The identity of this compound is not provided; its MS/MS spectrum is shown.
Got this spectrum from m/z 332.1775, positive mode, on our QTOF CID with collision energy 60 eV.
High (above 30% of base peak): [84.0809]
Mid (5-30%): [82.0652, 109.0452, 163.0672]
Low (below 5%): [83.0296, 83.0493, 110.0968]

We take [M+H]+, so the intact neutral weighs 332.1775 - 1.0073 = 331.1702 Da.
Taking C18H22FN3O2 from the 37 candidates at 10 ppm (+1.9 ppm error, RDBE 9).
Diagnostic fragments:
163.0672 C9H8FN2+, loss of C9H15NO2
109.0452 C7H6F+, loss of C11H17N3O2; fluorobenzyl
84.0809 C5H10N+, loss of C13H13FN2O2
83.0493 C5H7O+, loss of C13H16FN3O
82.0652 C5H8N+, loss of C13H15FN2O2
Cleavage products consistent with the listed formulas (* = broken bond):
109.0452 *c1ccc(C)c(F)c1
84.0809 *CN(C*)C1CC1
83.0493 *CC1CCOC1
82.0652 *CN(C*)C1CC1
Structure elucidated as Cc1ccc(-c2noc(CN(CC3CCOC3)C3CC3)n2)cc1F; its formula is C18H22FN3O2.
